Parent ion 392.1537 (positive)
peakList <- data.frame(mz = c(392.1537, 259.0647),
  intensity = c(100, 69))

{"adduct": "[M+H]+", "neutral_mass": "391.1467", "formula": "C21H21N5OS", "groups": "amide; aniline nitrogen; thioether; benzene ring", "smiles": "O=C(CSc1nnc2n1CCN2c1ccccc1)N1CCCc2ccccc21", "instrument": "Orbitrap ID-X", "collision_energy": "NCE 15"}
